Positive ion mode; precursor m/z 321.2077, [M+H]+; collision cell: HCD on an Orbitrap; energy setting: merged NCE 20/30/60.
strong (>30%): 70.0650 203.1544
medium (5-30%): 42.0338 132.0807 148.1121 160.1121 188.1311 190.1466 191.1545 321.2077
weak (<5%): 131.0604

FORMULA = C20H24N4
SMILES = Cc1ccc(N2CCN(Cc3nc4ccccc4[nH]3)CC2)cc1C
